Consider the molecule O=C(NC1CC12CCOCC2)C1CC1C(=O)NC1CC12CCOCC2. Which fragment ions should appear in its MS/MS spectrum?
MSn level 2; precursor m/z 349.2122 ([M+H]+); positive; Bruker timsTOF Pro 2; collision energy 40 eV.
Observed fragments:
222.113,38  204.103,4  192.103,13  174.093,4  128.107,5  124.040,10  112.040,58  111.081,53  109.066,8  94.030,10  93.071,61  91.055,24  81.071,100  79.055,26  77.039,21  67.055,17
